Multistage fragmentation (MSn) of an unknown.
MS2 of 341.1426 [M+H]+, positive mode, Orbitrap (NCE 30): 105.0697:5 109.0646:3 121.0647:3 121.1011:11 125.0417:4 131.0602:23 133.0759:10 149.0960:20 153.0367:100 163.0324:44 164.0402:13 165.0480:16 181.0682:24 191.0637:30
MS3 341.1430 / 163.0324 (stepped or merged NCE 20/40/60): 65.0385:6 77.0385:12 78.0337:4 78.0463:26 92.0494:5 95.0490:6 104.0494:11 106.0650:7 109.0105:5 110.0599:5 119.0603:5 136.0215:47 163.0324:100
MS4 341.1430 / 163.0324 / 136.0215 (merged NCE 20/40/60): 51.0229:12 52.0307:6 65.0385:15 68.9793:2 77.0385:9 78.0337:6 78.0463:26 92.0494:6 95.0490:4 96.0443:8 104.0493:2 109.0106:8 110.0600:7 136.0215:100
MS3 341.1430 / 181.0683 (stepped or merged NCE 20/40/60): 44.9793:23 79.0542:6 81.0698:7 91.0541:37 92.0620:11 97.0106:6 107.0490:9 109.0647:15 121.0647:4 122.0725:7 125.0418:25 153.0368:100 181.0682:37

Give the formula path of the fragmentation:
C18H21N4OS+, minus C8H8N4 gives C10H13OS+
1. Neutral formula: C18H20N4OS
2. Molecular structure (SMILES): Cc1ccc(-n2nnnc2SCCOc2ccc(C)c(C)c2)cc1
